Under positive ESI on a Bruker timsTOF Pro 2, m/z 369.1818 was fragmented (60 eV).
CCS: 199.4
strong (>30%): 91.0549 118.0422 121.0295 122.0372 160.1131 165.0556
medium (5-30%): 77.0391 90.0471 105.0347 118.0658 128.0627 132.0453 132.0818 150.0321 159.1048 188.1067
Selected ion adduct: [M+H]+. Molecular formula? C21H24N2O4. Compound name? 2,3-dimethoxy-N-{[4-(pyrrolidine-1-carbonyl)phenyl]methyl}benzamide. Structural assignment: C1CCN(C(=O)c2ccc(CNC(=O)c3cccc(OC)c3OC)cc2)C1.
